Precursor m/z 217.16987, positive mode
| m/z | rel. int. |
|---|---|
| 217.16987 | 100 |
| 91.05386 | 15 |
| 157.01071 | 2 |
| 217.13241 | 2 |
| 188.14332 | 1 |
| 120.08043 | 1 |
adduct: [M+H]+
neutral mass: 216.1626
formula: C14H20N2
fragments: 91.05386 C7H7+
groups: secondary amine; tertiary amine; benzene ring; piperidine
name: 7-benzyl-2,7-diazaspiro[3.5]nonane
smiles: c1ccc(CN2CCC3(CC2)CNC3)cc1
instrument: Orbitrap ID-X
collision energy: 20% (normalized)
